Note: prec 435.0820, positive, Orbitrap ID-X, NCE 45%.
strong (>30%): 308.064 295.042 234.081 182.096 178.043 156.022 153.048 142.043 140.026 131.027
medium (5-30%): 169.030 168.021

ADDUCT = [M+H]+
FORMULA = C18H19ClN6OS2
SMILES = Cc1cc(C)nc(SCc2nnc(SCC(=O)Nc3cccc(Cl)c3)n2C)n1
